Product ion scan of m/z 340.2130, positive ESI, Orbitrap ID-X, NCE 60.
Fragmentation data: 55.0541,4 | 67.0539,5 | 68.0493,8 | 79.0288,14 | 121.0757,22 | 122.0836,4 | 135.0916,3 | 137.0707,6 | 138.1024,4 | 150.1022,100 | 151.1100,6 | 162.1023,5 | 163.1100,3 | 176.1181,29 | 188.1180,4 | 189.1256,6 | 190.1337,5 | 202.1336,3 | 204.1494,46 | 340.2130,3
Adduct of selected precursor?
[M+H]+
Molecular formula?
C19H25N5O
Formula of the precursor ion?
C19H26N5O+
Groups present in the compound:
pyrrolidine; pyrimidine
Best-matching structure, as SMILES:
CC(C)c1nccc(N2CCC(COc3ccc(C4CC4)nn3)C2)n1
Any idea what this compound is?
4-(3-{[(6-cyclopropylpyridazin-3-yl)oxy]methyl}pyrrolidin-1-yl)-2-(propan-2-yl)pyrimidine
